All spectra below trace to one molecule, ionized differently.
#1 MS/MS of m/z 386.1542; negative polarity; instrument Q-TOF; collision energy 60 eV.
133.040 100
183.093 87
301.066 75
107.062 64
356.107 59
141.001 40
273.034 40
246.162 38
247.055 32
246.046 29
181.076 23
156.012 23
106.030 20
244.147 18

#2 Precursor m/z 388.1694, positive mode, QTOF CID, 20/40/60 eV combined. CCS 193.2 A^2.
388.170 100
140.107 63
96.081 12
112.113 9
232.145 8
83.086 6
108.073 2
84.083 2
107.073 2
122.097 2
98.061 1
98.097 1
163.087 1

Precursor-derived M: 387.1615 from 386.1542 as [M-H]-; 387.1621 from 388.1694 as [M+H]+.
1. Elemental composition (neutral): C20H25N3O3S
2. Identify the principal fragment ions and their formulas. from the [M-H]- precursor, 356.107 C18H18N3O3S-, 301.066 C15H13N2O3S-, 183.093 C12H11N2-, 133.040 C7H5N2O-, 107.062 C6H7N2-
3. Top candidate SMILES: CC1CC(C(=O)Nc2cccc(NS(=O)(=O)c3ccccc3)c2)CCN1C
4. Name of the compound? (2S,4S)-N-(3-benzenesulfonamidophenyl)-1,2-dimethylpiperidine-4-carboxamide
